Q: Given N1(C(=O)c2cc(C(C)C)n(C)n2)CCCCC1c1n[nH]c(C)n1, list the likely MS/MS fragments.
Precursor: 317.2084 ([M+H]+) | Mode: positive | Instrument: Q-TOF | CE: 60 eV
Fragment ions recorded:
over 30% | 151.0872 [C8H11N2O+]
5 to 30% | 108.0688 [C6H8N2+]; 136.0637
up to 5% | 81.0455 [C4H5N2+]; 93.0454 [C5H5N2+]; 107.0611 [C6H7N2+]
